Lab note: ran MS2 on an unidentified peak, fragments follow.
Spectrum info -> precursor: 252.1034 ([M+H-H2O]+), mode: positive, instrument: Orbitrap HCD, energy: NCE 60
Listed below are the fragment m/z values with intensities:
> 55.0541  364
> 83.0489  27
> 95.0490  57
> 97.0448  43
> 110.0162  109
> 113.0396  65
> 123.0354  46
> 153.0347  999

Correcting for [M+H-H2O]+, the parent compound comes out at 252.1034 + 17.0033 = 269.1067 Da.
There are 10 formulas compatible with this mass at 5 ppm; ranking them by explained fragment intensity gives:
C13H16FNO4 +1.3 ppm, 97%
C8H17ClFN5O2 +4.5 ppm, 91%
C9H21ClN3O2P +2.6 ppm, 85%
C10H17F2NO5 -2.9 ppm, 33%
Looks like C13H16FNO4 is the answer: fragments fit, +1.3 ppm, RDBE 6.
Annotated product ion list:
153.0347 C8H6FO2+, loss of C5H9NO
113.0396 C6H6FO+, loss of C7H9NO2
110.0162 C6H3FO+, loss of C7H12NO2
97.0448 C6H6F+, loss of C7H9NO3
55.0541 C4H7+, loss of C9H8FNO3
Proposed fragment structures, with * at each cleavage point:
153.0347 *C(=O)c1ccc(OC)cc1F
113.0396 *Oc1ccc(*)c(F)c1
110.0162 *Oc1ccc(*)c(F)c1
97.0448 *c1ccc(*)c(F)c1
Conclusion: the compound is COc1ccc(C(=O)NC(C)C(C)C(=O)O)c(F)c1, formula C13H16FNO4.
Stereo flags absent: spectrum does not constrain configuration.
